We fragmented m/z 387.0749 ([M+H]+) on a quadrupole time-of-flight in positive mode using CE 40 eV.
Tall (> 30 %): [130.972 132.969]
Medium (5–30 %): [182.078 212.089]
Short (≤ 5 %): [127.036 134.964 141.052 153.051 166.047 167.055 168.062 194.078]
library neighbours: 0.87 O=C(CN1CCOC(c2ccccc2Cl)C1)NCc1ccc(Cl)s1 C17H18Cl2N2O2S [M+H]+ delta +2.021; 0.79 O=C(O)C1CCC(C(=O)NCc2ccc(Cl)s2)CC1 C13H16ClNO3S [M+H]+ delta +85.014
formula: C17H17ClF2N2O2S
fragments: 212.089 C11H12F2NO+, 182.078 C10H10F2N+, 168.062 C9H8F2N+
smiles: O=C(CN1CCOC(c2ccc(F)cc2F)C1)NCc1ccc(Cl)s1
name: N-[(5-chlorothiophen-2-yl)methyl]-2-[2-(2,4-difluorophenyl)morpholin-4-yl]acetamide
